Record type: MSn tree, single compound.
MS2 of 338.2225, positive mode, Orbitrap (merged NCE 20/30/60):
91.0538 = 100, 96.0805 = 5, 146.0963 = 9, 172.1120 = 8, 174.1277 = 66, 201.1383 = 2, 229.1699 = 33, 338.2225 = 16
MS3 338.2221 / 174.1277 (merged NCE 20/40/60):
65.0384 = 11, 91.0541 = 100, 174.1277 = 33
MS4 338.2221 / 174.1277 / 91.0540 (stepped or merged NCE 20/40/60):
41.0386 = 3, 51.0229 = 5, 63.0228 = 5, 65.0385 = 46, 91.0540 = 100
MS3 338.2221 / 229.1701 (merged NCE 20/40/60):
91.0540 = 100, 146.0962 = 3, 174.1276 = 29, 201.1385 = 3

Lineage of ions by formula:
C21H28N3O+, minus C9H12N2O gives C12H16N+, minus C5H9N gives C7H7+
C21H28N3O+, minus C6H7NO gives C15H21N2+
Precursor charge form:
[M+H]+
Best-fit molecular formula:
C21H27N3O
Best-matching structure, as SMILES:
C1CN(Cc2ccccc2)CCC1N1CC(Oc2ccnc(C)c2)C1
